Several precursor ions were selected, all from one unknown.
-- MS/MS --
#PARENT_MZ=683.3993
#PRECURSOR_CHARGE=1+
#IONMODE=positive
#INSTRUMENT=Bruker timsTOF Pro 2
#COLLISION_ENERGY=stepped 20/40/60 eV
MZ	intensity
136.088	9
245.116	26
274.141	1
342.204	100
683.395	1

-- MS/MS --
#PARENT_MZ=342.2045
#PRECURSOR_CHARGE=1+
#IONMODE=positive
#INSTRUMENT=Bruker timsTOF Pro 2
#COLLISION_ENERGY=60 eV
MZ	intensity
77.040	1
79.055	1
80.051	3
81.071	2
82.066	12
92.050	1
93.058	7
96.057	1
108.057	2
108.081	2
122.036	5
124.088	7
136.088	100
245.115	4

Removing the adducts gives 341.1960 from 683.3993 as [2M+H]+, 341.1972 from 342.2045 as [M+H]+.
{"formula": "C17H23N7O", "fragments": "from the [2M+H]+ precursor, 342.204 C17H24N7O+; 245.116 C11H13N6O+; 136.088 C7H10N3+", "smiles": "O=C(Nc1cnn(Cc2nnc3n2CCCC3)c1)N1CCC=C(C)C1"}
